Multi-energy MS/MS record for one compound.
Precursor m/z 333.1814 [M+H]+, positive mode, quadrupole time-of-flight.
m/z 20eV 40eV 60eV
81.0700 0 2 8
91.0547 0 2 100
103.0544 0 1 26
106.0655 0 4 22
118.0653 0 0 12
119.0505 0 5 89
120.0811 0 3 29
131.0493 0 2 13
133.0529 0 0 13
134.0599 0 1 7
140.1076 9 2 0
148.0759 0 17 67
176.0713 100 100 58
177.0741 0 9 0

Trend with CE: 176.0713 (C10H10NO2+) dominant early, 91.0547 (C7H7+) dominant late.
Best-fit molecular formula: C18H24N2O4
Suggested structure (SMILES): CC(NC(=O)CC1(O)CCCCC1)c1ccc2c(c1)NC(=O)CO2
